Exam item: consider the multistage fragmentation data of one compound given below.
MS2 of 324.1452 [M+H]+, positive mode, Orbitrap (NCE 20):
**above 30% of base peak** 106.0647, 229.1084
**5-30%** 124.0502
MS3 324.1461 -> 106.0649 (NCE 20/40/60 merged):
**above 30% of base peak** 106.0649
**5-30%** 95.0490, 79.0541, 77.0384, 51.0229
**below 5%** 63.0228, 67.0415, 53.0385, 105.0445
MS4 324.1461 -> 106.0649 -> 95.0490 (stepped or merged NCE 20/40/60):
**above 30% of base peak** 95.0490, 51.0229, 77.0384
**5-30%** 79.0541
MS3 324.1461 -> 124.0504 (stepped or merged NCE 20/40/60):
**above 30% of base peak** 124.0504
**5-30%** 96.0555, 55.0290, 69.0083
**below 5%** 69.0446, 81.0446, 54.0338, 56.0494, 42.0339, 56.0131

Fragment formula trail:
C17H18N5O2+ -(C10H10N4O2)-> C7H8N+
C17H18N5O2+ -(C12H12N2O)-> C5H6N3O+
1. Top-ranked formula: C17H17N5O2
2. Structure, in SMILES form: c1ccc(=O)n(Cc2ccc(NC(=O)Nc3[nH]ncc3C)cc2)c1
